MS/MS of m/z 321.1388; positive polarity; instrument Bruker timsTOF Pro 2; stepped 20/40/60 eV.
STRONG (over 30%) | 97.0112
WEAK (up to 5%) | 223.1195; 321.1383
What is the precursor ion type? [M+H]+. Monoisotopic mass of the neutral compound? 320.1307. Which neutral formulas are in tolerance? C15H20N4O2S (+2.6 ppm), C13H22FN2O4P (+4.4 ppm), C7H16F4N8O2 (-5.3 ppm), C12H16N8O3 (-9.4 ppm); 48 CHNOPSFCl formulas within 10 ppm. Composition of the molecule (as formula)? C15H20N4O2S. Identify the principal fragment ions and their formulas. 97.0112 C5H5S+. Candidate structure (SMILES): Cc1noc(CCC(=O)N2CCN(Cc3cccs3)CC2)n1.
